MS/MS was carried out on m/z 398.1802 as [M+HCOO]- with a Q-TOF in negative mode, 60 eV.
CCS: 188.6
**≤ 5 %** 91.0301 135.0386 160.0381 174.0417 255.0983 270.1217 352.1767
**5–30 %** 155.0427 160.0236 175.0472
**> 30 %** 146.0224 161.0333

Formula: C17H22F3N5
Rdbe: 8
Smiles: c1(C(F)(F)F)cc(NCC2CCCN(C)C2c2ccnn2C)ccn1
